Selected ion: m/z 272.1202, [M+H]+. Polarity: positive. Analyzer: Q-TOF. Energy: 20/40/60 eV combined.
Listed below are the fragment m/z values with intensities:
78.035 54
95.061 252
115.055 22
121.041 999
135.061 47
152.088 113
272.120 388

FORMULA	C15H14FN3O
RDBE	10
GROUPS	urea, benzene ring, pyridine, aryl fluoride
SMILES	O=C(Nc1cccnc1)NC1(c2ccccc2F)CC1
